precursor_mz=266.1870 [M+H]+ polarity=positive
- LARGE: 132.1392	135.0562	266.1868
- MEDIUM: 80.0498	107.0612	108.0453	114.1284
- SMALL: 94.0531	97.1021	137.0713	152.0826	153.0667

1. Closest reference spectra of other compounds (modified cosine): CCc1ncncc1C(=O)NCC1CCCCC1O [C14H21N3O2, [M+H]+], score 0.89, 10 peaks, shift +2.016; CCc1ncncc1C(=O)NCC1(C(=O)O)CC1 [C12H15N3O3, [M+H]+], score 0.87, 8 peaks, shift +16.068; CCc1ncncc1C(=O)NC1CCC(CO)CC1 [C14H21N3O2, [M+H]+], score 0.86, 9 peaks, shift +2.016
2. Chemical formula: C14H23N3O2
3. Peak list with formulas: 135.0562 C7H7N2O+, 132.1392 C7H18NO+, 80.0498 C5H6N+
4. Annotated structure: CCc1ncncc1C(=O)NCC(CC)(CC)CO
5. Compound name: N-(2,2-diethyl-3-hydroxypropyl)-4-ethylpyrimidine-5-carboxamide
6. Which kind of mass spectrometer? Bruker timsTOF Pro 2
7. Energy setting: stepped 20/40/60 eV
8. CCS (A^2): 169.1
